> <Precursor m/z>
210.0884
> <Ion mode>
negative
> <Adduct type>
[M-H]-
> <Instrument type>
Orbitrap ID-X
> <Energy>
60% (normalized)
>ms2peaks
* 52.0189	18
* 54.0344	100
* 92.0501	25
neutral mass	211.0957
formula	C9H13N3O3
smiles	c1(C2OCCCC2C(=O)O)cn(C)nn1
